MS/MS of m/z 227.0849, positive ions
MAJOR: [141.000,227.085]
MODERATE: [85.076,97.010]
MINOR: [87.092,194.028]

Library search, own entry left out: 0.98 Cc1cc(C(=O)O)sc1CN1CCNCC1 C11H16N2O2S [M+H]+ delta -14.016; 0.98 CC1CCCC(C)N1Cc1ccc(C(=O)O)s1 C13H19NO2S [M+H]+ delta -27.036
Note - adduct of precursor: [M+H]+
Possible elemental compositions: C10H14N2O2S (+0.1 ppm), C10H11F5 (-2.1 ppm), C5H15ClN6S (+3.9 ppm), C7H15FN2O3S (-4.9 ppm); 9 CHNOPSFCl formulas within 5 ppm
Formula: C10H14N2O2S
Major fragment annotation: 141.000 C6H5O2S+; 97.010 C5H5S+; 85.076 C4H9N2+
Degrees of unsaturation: 5
Canonical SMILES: C1CN(Cc2ccc(C(=O)O)s2)CCN1
Which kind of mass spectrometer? Orbitrap ID-X
Which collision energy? NCE 20
